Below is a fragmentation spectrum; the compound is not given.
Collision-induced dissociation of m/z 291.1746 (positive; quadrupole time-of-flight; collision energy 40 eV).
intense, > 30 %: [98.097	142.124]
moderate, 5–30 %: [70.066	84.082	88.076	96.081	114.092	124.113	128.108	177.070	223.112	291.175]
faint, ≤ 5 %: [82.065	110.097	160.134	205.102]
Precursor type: [M+H]+. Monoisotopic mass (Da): 290.1664. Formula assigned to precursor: C13H27N2O3S+. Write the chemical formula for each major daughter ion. 142.124 C8H16NO+; 128.108 C7H14NO+; 98.097 C6H12N+; 88.076 C4H10NO+; 84.082 C5H10N+. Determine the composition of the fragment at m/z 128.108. C7H14NO+. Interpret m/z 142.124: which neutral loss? C5H11NO2S. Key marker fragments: 84.082 = tetrahydropyridinium (piperidine type). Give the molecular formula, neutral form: C13H26N2O3S. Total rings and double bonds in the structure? 2. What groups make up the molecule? alcohol; tertiary amine; sulfonamide; piperidine. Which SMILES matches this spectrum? C1(NS(=O)(=O)C2CCCN(CCCO)C2)CCCC1.
